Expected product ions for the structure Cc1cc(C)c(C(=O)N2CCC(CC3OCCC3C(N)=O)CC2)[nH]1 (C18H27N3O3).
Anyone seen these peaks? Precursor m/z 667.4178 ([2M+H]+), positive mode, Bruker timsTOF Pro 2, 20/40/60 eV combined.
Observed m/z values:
Tall at m/z 213.1604 [C11H21N2O2+]	334.2131 [C18H28N3O3+].
Medium at m/z 195.1487 [C11H19N2O+]	239.1390 [C12H19N2O3+].
Short at m/z 122.0599 [C7H8NO+]	194.1179 [C11H16NO2+]	214.1588.
